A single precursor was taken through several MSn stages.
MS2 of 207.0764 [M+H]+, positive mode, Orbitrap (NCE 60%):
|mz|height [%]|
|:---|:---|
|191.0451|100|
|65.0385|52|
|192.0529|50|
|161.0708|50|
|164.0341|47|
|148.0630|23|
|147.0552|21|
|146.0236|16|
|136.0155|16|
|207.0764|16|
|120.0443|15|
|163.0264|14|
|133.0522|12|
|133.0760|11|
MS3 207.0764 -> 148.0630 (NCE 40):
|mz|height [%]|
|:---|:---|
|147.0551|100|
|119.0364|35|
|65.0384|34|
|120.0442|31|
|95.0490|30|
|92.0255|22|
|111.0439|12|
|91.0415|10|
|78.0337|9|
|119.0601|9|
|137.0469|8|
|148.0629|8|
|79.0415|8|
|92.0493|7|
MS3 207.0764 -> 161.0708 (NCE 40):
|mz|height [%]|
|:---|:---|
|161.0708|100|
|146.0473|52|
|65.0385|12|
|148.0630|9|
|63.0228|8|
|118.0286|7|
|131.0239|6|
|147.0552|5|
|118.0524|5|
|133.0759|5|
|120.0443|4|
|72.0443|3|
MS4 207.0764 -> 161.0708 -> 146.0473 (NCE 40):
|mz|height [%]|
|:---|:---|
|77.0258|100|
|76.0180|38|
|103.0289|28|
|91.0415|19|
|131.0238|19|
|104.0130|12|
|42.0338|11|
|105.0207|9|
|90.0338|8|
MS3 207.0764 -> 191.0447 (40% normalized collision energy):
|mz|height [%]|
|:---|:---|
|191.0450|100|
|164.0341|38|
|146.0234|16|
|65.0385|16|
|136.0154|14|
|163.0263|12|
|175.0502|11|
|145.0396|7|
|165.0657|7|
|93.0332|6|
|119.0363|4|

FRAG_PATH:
C10H11N2O3+ -(C2H3O2)-> C8H8N2O+
C10H11N2O3+ -(CH2O2)-> C9H9N2O+ -(CH3)-> C8H6N2O+
C10H11N2O3+ -(CH4)-> C9H7N2O3+
Formula: C10H10N2O3
Smiles: CN(C)c1nc2cc(C(=O)O)ccc2o1
